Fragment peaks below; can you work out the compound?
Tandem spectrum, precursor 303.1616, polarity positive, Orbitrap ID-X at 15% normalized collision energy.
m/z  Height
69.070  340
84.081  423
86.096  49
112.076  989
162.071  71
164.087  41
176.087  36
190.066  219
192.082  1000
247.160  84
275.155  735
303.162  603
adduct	[M+H]+
neutral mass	302.1543
precursor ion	C16H20FN4O+
diagnostic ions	84.081 = tetrahydropyridinium (piperidine type)
formula	C16H19FN4O
groups	amide, benzene ring, piperidine, aryl fluoride
smiles	Cc1c(F)cccc1-n1nnc(C(=O)N2CCCCC2)c1C
